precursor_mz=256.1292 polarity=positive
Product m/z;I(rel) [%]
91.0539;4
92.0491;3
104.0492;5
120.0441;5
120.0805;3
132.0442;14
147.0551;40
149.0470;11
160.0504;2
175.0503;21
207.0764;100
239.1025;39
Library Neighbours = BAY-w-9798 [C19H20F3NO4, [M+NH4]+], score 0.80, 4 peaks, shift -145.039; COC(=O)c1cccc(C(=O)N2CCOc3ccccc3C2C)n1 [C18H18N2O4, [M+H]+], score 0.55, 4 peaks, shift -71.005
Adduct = [M+NH4]+
Formula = C11H14N2O4
Precursor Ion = C11H18N3O4+
Fragments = 239.1025 C11H15N2O4+, 207.0764 C10H11N2O3+, 175.0503 C9H7N2O2+, 149.0470 C8H7NO2+, 147.0551 C8H7N2O+, 132.0442 C8H6NO+, 120.0441 C7H6NO+, 104.0492 C7H6N+
Rdbe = 6
Name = Obtucarbamate A
Smiles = COC(=O)Nc1ccc(C)c(NC(=O)OC)c1
Instrument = Orbitrap ID-X
Collision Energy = NCE 15/20/60 merged
